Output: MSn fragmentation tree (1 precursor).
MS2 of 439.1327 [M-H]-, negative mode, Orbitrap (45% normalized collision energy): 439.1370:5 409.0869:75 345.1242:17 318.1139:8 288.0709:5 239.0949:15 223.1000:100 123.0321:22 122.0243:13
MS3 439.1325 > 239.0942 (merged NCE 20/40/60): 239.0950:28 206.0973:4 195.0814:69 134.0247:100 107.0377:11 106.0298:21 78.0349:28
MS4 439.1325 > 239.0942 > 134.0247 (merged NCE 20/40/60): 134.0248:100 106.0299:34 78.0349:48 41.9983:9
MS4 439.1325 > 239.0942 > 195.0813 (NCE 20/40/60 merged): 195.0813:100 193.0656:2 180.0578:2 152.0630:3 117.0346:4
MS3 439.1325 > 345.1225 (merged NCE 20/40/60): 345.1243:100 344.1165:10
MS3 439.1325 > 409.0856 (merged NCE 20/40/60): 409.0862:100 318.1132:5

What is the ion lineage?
C23H23N2O5S- -(C2H6)-> C21H17N2O5S-
FORMULA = C23H24N2O5S
SMILES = COc1ccc(OC)c(NS(=O)(=O)c2ccc(NC(=O)CCc3ccccc3)cc2)c1
